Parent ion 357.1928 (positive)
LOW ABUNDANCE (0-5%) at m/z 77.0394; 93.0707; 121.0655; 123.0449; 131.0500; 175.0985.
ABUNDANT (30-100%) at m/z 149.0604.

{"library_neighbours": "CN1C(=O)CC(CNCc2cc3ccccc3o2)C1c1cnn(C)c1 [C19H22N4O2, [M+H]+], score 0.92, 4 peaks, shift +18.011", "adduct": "[M+H]+", "candidate_formulas": "C19H24N4O3 (+1.9 ppm), C16H31ClF2N2S (-2.6 ppm), C19H32O2S2 (+3.2 ppm), C16H28ClF3N2O (+3.6 ppm), C15H20N10O (+9.5 ppm); 50 CHNOPSFCl formulas within 10 ppm", "formula": "C19H24N4O3", "precursor_ion": "C19H25N4O3+", "smiles": "COC1CC(c2nc(C3CC3)n[nH]2)N(Cc2ccc3c(c2)OCCO3)C1", "instrument": "Bruker timsTOF Pro 2", "collision_energy": "40 eV", "ccs": "187.4"}
